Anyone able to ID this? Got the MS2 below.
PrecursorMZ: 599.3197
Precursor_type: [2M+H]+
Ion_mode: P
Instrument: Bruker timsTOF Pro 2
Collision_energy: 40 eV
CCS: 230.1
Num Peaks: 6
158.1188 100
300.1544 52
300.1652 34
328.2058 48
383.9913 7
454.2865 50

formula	C15H25NO3S
smiles	O=C(O)CCC1CCCCN1C(=O)CC1CCSCC1
